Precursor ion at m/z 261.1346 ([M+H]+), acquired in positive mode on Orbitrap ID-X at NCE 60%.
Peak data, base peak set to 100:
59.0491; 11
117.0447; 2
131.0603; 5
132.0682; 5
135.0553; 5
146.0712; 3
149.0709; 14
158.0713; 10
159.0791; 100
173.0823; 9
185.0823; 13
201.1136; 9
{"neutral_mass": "260.1273", "formula": "C13H16N4O2", "rdbe": "8", "smiles": "COC(C)C(=O)NCc1ccnc(-n2ccnc2)c1"}
